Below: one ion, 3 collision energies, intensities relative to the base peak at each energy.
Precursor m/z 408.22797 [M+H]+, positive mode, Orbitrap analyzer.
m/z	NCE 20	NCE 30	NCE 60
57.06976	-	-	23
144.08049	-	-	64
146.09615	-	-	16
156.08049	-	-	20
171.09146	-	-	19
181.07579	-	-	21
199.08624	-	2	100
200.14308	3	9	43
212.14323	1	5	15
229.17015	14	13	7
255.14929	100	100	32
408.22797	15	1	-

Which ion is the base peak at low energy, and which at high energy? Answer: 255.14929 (C16H19N2O+) and 199.08624 (C12H11N2O+), respectively.
- Assign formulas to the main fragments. 255.14929 C16H19N2O+, 229.17015 C15H21N2+, 212.14323 C15H18N+, 200.14308 C14H18N+, 199.08624 C12H11N2O+, 181.07579 C12H9N2+, 171.09146 C11H11N2+, 156.08049 C11H10N+
- Elemental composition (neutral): C24H29N3O3
- Structural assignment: COc1ccc(OC)c(NC(=O)N2CCc3cn(CC(C)C)c4cccc(c34)C2)c1
- Identified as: N-(2,5-dimethoxyphenyl)-1-isobutyl-1,3,4,6-tetrahydro-5H-azepino[5,4,3-cd]indole-5-carboxamide
